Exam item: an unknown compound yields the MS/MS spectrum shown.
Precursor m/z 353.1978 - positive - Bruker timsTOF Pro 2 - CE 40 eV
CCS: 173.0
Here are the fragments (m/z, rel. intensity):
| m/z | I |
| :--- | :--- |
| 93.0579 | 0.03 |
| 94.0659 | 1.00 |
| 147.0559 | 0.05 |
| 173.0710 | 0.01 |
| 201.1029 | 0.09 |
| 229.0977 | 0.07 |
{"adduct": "[M+H]+", "neutral_mass": "352.1899", "formula": "C20H24N4O2", "rdbe": "11", "groups": "amide; aniline nitrogen; benzene ring; piperidine", "smiles": "CN(Cc1cccn1C)C(=O)C1CCN(c2nc3ccccc3o2)CC1"}
